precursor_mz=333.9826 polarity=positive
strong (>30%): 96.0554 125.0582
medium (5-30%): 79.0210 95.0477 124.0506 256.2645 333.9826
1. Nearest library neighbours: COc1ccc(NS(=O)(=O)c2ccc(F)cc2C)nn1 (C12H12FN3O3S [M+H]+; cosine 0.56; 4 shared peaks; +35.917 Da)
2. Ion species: [M+H]+
3. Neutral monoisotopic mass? 332.9742
4. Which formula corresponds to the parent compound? C11H9Cl2N3O3S
5. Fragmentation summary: 125.0582 C5H7N3O+, 124.0506 C5H6N3O+, 96.0554 C4H6N3+, 95.0477 C4H5N3+
6. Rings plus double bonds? 8
7. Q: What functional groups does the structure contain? methoxy; sulfonamide; benzene ring; aryl chloride
8. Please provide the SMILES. c1ccc(S(=O)(=O)Nc2nccnc2OC)c(Cl)c1Cl
9. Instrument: Orbitrap ID-X
10. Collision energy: NCE 20/30/60 merged
